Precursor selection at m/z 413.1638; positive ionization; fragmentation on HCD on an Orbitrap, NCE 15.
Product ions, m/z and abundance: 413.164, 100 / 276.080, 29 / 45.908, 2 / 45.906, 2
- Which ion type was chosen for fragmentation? [M+H]+
- Determine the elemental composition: C21H24N4O3S
- Formula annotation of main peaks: 276.080 C13H14N3O2S+
- Give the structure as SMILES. CCOc1ccc(NC(=O)CSc2nnc(Cc3ccc(OC)cc3)n2C)cc1
